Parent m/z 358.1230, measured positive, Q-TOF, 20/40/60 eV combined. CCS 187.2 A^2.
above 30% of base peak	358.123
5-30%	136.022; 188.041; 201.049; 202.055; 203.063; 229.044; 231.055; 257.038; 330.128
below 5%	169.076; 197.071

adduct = [M+H]+
formula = C18H19N3O3S
smiles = Cc1nc(-c2ccco2)nc2sc(C(=O)NCC3CCOC3)c(C)c12
name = 2-(furan-2-yl)-4,5-dimethyl-N-[(oxolan-3-yl)methyl]thieno[2,3-d]pyrimidine-6-carboxamide
